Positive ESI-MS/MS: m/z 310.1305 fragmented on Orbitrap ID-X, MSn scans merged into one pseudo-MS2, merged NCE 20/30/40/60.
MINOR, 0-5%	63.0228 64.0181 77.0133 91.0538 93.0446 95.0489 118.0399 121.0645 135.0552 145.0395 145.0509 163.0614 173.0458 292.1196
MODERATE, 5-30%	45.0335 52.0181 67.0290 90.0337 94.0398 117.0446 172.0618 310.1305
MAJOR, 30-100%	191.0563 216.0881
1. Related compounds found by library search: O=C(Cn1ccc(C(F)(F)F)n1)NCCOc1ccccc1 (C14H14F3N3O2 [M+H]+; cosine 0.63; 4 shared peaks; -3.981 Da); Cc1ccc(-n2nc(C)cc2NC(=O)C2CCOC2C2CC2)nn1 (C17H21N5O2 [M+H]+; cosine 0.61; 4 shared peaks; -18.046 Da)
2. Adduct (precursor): [M+H]+
3. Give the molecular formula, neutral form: C16H15N5O2
4. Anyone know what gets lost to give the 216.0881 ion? C6H6O
5. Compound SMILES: O=C(NCCOc1ccccc1)c1ccc(-n2cccn2)nn1
